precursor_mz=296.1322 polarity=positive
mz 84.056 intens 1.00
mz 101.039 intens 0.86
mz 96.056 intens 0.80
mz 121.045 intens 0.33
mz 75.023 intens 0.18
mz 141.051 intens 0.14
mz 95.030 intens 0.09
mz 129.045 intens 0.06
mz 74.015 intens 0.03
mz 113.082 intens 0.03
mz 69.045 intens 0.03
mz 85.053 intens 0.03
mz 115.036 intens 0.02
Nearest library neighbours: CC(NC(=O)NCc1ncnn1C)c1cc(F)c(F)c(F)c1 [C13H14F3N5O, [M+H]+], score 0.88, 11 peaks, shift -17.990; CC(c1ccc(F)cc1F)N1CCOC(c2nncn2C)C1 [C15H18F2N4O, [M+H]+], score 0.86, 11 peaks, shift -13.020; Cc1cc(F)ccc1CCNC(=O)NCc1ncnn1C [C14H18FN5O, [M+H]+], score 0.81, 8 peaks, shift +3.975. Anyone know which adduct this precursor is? [M+H]+. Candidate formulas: C13H15F2N5O (+1.5 ppm), C10H16F3N5O2 (-2.3 ppm), C12H19F2NO5 (+6.1 ppm); 21 CHNOPSFCl formulas within 10 ppm. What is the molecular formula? C13H15F2N5O. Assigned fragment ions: 141.051 C8H7F2+, 101.039 C8H5+, 96.056 C4H6N3+, 84.056 C3H6N3+, 75.023 C6H3+. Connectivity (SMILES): CC(NC(=O)NCc1ncnn1C)c1ccc(F)cc1F. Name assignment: 1-[1-(2,4-difluorophenyl)ethyl]-3-[(1-methyl-1H-1,2,4-triazol-5-yl)methyl]urea. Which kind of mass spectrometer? Bruker timsTOF Pro 2. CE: 60 eV. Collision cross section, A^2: 166.7.
